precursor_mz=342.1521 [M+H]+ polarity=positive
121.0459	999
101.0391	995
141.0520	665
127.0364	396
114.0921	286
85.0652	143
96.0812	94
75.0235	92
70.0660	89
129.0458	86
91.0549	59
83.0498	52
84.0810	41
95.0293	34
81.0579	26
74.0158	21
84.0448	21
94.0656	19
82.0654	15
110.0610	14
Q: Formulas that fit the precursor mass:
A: C17H21F2NO4 (+2.8 ppm), C11H24ClN5O5 (-5.2 ppm), C17H22ClF2N3 (-6.5 ppm), C12H24FN3O5S (+8.1 ppm), C14H23ClF3N3O (-9.8 ppm); 49 CHNOPSFCl formulas within 10 ppm
Q: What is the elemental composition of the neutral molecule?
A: C17H21F2NO4
Q: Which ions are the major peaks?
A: 141.0520 C8H7F2+, 127.0364 C7H5F2+, 114.0921 C6H12NO+, 101.0391 C8H5+, 85.0652 C5H9O+
Q: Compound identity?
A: 3-[3-(2,5-difluorophenyl)-N-[(oxolan-2-yl)methyl]propanamido]propanoic acid
Q: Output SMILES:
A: O=C(O)CCN(CC1CCCO1)C(=O)CCc1cc(F)ccc1F
Q: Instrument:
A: Bruker timsTOF Pro 2
Q: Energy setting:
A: 60 eV
Q: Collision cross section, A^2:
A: 171.7
